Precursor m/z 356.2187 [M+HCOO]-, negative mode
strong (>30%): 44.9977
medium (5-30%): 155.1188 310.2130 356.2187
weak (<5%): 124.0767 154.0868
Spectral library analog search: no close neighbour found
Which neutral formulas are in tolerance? C14H31F2N3S (-0.6 ppm), C16H29N3O3 (-1.3 ppm), C16H32ClF2N (+4.4 ppm); 8 CHNOPSFCl formulas within 5 ppm
What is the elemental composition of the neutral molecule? C16H29N3O3
What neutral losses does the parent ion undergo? CH2O2 (formic acid from the adduct) to 310.2130
Known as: 4-({[2-(hydroxymethyl)cyclohexyl]carbamoyl}amino)-N-methylcyclohexane-1-carboxamide
In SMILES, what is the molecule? CNC(=O)C1CCC(NC(=O)NC2CCCCC2CO)CC1
Which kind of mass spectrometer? Orbitrap ID-X, MSn scans merged into one pseudo-MS2
Which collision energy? stepped or merged NCE 20/30/40/60
